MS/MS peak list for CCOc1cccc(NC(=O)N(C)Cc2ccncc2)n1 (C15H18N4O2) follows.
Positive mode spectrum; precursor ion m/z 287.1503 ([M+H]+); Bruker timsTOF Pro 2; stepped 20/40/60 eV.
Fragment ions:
+++, above 30% of base peak: 92.050 [C6H6N+]	123.093 [C7H11N2+]	137.035 [C6H5N2O2+]	165.067 [C8H9N2O2+]	287.151 [C15H19N4O2+]
++, 5-30%: 80.050 [C5H6N+]	94.029 [C5H4NO+]	119.025 [C6H3N2O+]
